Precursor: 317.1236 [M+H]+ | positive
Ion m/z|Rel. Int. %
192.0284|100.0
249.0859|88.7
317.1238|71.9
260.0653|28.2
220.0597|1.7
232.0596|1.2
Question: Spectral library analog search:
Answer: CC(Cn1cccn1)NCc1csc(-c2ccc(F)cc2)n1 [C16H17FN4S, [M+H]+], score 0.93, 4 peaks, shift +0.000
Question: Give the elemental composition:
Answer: C16H17FN4S
Question: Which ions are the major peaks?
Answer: 249.0859 C13H14FN2S+; 192.0284 C10H7FNS+
Question: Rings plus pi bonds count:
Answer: 10
Question: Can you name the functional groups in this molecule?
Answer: secondary amine, benzene ring, pyrazole, thiazole, aryl fluoride
Question: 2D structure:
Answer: CC(Cn1cccn1)NCc1csc(-c2ccccc2F)n1
Question: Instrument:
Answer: Bruker timsTOF Pro 2
Question: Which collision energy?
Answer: 20 eV
Question: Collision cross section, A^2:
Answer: 172.8
